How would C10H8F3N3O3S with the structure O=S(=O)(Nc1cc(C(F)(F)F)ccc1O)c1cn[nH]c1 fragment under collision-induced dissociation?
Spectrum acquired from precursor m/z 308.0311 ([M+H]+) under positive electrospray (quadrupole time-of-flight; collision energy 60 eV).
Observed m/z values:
# tall
130.0230,148.0376 [C6H5F3N+],158.0418,177.0404 [C7H6F3NO+],101.0202,129.0389,68.0380 [C3H4N2+],80.0504
# medium
69.0459 [C3H5N2+],98.0403,128.0314,157.0342
